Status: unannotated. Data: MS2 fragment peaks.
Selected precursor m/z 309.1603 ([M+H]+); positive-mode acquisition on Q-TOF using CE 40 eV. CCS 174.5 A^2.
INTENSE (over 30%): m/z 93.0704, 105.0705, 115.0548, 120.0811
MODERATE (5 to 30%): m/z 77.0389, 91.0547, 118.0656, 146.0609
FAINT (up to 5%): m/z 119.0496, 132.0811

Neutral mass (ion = [M+H]+): 309.1603 - 1.0073 = 308.1530 Da.
27 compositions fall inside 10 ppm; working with C19H20N2O2 (+1.8 ppm; RDBE 11).
Annotated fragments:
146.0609 C9H8NO+, loss of C10H13NO
120.0811 C8H10N+, loss of C11H11NO2
118.0656 C8H8N+, loss of C11H13NO2
115.0548 C9H7+, loss of C10H14N2O2
105.0705 C8H9+, loss of C11H12N2O2
93.0704 C7H9+, loss of C12H12N2O2
91.0547 C7H7+, loss of C12H14N2O2; benzyl/tropylium
77.0389 C6H5+, loss of C13H16N2O2; phenyl
Portions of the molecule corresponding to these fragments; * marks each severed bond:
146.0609 *Cc1ccccc1CNC(*)=O
120.0811 *Cc1ccccc1CN*
118.0656 *Cc1ccccc1CN*
115.0548 *CC#Cc1ccccc1
Pretty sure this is COCc1ccccc1CNC(=O)NCC#Cc1ccccc1 - formula checks out as C19H20N2O2.
